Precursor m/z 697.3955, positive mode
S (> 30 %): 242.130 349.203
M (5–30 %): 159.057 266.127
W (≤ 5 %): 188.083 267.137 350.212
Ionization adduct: [2M+H]+
From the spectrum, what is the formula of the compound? C21H24N4O
Which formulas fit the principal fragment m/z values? 349.203 C21H25N4O+; 242.130 C14H16N3O+; 159.057 C9H7N2O+
What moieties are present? amide; aniline nitrogen; benzene ring; pyridine; piperidine; imidazole
Annotated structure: Cc1ccn2cc(C(=O)N3CCC(Nc4ccccc4C)CC3)nc2c1
Which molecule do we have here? 1-{7-methylimidazo[1,2-a]pyridine-2-carbonyl}-N-(2-methylphenyl)piperidin-4-amine
Which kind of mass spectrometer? Bruker timsTOF Pro 2
Energy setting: stepped 20/40/60 eV
